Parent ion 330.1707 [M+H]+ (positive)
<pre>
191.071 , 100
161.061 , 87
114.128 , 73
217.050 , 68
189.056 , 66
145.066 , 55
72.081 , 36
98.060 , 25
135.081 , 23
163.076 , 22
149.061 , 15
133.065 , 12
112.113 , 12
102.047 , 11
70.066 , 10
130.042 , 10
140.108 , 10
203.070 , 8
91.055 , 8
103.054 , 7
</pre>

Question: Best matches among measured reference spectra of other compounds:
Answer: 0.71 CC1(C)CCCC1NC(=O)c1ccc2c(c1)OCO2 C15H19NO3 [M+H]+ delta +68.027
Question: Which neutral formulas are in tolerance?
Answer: C12H29ClN3O3P (-0.3 ppm), C19H23NO4 (+2.2 ppm), C20H24FNS (+6.3 ppm), C12H20FN7O3 (+6.9 ppm); 35 CHNOPSFCl formulas within 10 ppm
Question: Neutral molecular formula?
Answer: C19H23NO4
Question: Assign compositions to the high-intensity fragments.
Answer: 217.050 C12H9O4+; 191.071 C11H11O3+; 189.056 C11H9O3+; 161.061 C10H9O2+; 145.066 C10H9O+; 114.128 C7H16N+; 98.060 C5H8NO+; 72.081 C4H10N+
Question: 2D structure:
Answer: CCCN(CC1CC1)C(=O)Cc1cc(=O)oc2cc(OC)ccc12
Question: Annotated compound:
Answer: N-(cyclopropylmethyl)-2-(7-methoxy-2-oxo-2H-chromen-4-yl)-N-propylacetamide
Question: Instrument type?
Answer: Bruker timsTOF Pro 2
Question: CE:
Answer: 40 eV
Question: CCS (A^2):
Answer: 183.4
